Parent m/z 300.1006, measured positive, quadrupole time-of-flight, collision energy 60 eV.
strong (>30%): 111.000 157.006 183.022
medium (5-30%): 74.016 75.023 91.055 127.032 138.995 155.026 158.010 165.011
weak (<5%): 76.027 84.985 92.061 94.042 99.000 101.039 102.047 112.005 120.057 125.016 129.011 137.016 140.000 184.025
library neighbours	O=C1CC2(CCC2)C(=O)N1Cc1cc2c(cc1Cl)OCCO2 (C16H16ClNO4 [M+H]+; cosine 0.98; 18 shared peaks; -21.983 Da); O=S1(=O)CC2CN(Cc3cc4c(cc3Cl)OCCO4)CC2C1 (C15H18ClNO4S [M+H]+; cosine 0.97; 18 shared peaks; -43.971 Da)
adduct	[M+H]+
formula	C14H18ClNO4
fragments	183.022 C9H8ClO2+, 157.006 C7H6ClO2+, 111.000 C6H4Cl+
diagnostic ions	91.055 = benzyl/tropylium
groups	alcohol; tertiary amine; benzene ring; pyrrolidine; aryl chloride
smiles	c12cc(CN3CC(O)C(CO)C3)c(Cl)cc1OCCO2
